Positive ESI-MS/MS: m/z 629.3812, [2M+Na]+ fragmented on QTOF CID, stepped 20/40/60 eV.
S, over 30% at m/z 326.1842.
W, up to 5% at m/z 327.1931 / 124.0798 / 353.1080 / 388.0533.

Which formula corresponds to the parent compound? C17H25N3O2.
